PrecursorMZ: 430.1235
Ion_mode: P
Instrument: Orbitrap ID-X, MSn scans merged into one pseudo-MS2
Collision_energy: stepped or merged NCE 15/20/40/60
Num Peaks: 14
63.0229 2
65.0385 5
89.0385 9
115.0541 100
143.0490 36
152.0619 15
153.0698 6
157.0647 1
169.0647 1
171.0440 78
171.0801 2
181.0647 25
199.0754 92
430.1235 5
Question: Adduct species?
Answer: [M+H]+
Question: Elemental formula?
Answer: C21H20FN3O4S
Question: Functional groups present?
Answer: amide; aniline nitrogen; sulfonamide; benzene ring; aryl fluoride
Question: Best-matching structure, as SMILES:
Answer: N1(C)c2cc(NC(=O)c3c(OCC)ccc4ccccc34)c(F)cc2N(C)S1(=O)=O
